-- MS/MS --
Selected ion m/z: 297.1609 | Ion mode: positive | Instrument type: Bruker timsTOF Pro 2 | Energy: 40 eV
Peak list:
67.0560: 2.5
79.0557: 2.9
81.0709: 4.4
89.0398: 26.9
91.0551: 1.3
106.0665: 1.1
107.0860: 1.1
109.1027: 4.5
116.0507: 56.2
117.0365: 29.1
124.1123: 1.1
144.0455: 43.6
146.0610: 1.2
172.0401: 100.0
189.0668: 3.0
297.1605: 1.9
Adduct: [M+H]+. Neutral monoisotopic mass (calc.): 296.1525. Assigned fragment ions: 172.0401 C10H6NO2+, 144.0455 C9H6NO+, 116.0507 C8H6N+, 109.1027 C8H13+, 81.0709 C6H9+. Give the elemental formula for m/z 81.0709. C6H9+. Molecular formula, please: C18H20N2O2. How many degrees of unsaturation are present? 10. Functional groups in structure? amide, benzene ring, piperidine. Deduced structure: O=C(c1ocnc1-c1ccccc1)N1CCCC2(CCC2)C1.
